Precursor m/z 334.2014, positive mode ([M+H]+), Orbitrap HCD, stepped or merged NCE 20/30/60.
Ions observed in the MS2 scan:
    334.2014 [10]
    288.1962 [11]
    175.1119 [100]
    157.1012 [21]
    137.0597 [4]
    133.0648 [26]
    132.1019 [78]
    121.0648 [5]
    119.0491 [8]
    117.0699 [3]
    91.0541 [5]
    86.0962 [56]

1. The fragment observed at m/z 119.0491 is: C8H7O+
2. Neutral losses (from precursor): CH2O2 (formic acid (or H2O + CO)) to 288.1962
3. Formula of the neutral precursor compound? C19H27NO4
4. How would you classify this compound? Organic acids and derivatives / Carboxylic acids and derivatives
5. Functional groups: carboxylic acid; amide; benzene ring
6. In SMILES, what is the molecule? OC(=O)C(CC(C)C)NC(=O)Cc1ccc2c(c1)CCC(C)(C)O2
